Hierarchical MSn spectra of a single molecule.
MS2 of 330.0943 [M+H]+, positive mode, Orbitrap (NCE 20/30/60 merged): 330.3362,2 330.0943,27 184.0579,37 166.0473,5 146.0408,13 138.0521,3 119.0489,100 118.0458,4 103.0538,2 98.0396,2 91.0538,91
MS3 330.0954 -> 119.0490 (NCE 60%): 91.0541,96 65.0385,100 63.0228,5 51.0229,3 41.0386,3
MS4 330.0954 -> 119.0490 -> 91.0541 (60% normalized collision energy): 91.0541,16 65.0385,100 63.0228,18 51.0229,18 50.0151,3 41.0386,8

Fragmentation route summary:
C15H15F3NO4+ -(C7H8F3NO3)-> C8H7O+ -(CO)-> C7H7+
Suggest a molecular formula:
C15H14F3NO4
SMILES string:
C1Oc2ccccc2C1C(=O)N1CCC(C(=O)O)(C(F)(F)F)C1
